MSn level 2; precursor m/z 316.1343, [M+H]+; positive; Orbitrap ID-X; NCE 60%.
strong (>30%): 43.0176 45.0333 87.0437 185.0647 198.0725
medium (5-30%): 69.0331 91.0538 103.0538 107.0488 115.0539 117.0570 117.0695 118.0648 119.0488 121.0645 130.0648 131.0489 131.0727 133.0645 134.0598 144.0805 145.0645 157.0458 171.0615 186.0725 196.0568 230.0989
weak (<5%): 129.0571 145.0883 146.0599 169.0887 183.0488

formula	C15H19F2NO4
precursor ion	C15H20F2NO4+
diagnostic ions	91.0538 = benzyl/tropylium
groups	carboxylic acid, tertiary amine, benzene ring, morpholine
smiles	O=C(O)CCCN1CCOC(c2ccc(OC(F)F)cc2)C1
